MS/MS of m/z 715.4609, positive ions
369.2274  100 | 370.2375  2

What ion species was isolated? [2M+Na]+. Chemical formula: C19H30N4O2. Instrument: Bruker timsTOF Pro 2. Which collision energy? 40 eV. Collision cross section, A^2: 270.8.
